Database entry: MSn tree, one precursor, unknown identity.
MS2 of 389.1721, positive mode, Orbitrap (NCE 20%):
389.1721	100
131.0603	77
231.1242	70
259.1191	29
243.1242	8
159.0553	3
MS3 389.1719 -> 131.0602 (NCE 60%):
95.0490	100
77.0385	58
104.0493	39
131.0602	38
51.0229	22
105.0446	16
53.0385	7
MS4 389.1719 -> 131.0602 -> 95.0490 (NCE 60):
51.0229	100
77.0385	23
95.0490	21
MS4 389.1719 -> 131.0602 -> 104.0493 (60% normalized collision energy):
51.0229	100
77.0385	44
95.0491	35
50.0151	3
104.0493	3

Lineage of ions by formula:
C21H21N6O2+ -(C13H14N4O2)-> C8H7N2+ -(CHN)-> C7H6N+
1. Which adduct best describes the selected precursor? [M+H]+
2. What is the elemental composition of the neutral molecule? C21H20N6O2
3. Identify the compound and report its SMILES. O=C(Cn1ncc2ccccc21)N1CCC(c2nc(-c3ccccn3)no2)CC1
